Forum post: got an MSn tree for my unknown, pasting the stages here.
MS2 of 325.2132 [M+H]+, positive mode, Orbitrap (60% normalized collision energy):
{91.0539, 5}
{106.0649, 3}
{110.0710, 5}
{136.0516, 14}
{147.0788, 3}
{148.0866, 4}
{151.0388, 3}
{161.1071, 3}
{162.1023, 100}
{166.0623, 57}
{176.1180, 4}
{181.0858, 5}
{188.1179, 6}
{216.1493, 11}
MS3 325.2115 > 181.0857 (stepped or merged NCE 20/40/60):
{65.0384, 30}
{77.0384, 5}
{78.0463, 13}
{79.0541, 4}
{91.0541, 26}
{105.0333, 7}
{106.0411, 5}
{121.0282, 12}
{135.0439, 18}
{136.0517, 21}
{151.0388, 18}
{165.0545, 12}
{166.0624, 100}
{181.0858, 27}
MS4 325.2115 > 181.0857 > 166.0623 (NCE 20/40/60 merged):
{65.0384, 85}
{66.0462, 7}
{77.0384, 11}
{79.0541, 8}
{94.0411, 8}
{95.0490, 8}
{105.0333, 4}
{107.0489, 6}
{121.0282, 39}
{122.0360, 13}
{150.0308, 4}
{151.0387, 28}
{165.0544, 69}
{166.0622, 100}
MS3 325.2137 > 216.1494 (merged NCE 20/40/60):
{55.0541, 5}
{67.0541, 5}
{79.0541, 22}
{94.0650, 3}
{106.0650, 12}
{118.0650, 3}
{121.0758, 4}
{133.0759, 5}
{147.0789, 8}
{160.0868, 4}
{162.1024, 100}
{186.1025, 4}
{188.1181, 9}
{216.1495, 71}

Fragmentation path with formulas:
C18H25N6+ -(C5H7N3)-> C13H18N3+
Formula	C18H24N6
Name	6-methyl-N-[1-(5,6,7,8-tetrahydroquinazolin-4-yl)piperidin-4-yl]pyrimidin-4-amine
Smiles	Cc1cc(NC2CCN(c3ncnc4c3CCCC4)CC2)ncn1
